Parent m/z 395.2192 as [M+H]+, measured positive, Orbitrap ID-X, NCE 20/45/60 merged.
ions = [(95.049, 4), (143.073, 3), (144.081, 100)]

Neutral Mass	394.2117
Candidate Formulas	C21H26N6O2 (+0.5 ppm), C19H39O2PS2 (-2.5 ppm), C16H27ClN10 (+2.7 ppm), C19H36FO3PS (+3.2 ppm); 35 CHNOPSFCl formulas within 5 ppm
Formula	C21H26N6O2
Fragments	144.081 C10H10N+
Smiles	Cn1cc(CNCC2CCN(c3ncc(C(=O)NO)cn3)CC2)c2ccccc21
Name	Quisinostat
